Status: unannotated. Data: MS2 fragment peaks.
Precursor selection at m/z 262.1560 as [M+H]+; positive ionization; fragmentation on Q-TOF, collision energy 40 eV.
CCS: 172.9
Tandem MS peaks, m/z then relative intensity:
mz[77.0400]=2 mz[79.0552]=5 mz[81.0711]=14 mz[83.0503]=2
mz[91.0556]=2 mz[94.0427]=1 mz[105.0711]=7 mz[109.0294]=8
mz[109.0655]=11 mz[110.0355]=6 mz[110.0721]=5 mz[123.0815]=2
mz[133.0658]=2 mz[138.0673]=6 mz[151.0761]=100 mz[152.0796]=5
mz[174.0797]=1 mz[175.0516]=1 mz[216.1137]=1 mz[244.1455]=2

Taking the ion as [M+H]+, the neutral mass is 262.1560 - 1.0073 = 261.1487 Da.
Candidates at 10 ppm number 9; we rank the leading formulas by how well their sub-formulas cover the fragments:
C11H20FN3O3 -0.6 ppm, 97%
C14H19N3O2 +3.8 ppm, 97%
C7H19N9S +1.2 ppm, 90%
C9H20ClN7 +7.1 ppm, 82%
C7H16FN9O +9.7 ppm, 40%
Parsimony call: C14H19N3O2 (+3.8 ppm, RDBE 7) beats C11H20FN3O3, which covers the fragments equally but needs more heteroatom kinds.
How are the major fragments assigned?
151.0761 C9H11O2+, loss of C5H9N3
138.0673 C6H8N3O+, loss of C8H12O
110.0355 C4H4N3O+, loss of C10H16O
109.0655 C7H9O+, loss of C7H11N3O
109.0294 C6H5O2+, loss of C8H15N3
105.0711 C8H9+, loss of C6H11N3O2
81.0711 C6H9+, loss of C8H11N3O2
79.0552 C6H7+, loss of C8H13N3O2
Fragment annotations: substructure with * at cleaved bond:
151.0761 *C(=O)c1cc(C(C)C)oc1C
138.0673 *C(=O)Nc1cnn(CC)c1
110.0355 *C(=O)Nc1cnn(*)c1
109.0294 *C(=O)c1cc(*)oc1C
Taken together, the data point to CCn1cc(NC(=O)c2cc(C(C)C)oc2C)cn1 (C14H19N3O2).
